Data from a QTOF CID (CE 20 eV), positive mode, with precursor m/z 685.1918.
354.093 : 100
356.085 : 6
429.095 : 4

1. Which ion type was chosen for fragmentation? [2M+Na]+
2. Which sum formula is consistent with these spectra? C13H21N3O3S2
